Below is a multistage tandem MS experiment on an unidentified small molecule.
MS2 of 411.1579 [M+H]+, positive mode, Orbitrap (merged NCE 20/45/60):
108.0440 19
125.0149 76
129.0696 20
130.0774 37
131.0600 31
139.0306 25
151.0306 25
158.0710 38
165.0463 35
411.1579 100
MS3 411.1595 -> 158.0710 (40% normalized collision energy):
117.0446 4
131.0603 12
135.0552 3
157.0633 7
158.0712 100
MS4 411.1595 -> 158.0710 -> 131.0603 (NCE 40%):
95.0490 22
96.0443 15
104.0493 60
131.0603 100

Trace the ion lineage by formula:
C22H24ClN4O2+ -(C13H16ClNO2)-> C9H8N3+ -(CHN)-> C8H7N2+
Q: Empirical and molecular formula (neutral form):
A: C22H23ClN4O2
Q: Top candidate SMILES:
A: Cc1nccn1-c1ncccc1CNC(=O)C1(c2ccccc2Cl)CCOCC1
